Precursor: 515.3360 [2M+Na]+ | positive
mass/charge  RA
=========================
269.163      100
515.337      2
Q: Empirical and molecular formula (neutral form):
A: C15H22N2O
Q: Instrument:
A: Bruker timsTOF Pro 2
Q: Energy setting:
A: 20/40/60 eV combined
Q: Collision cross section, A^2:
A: 243.3
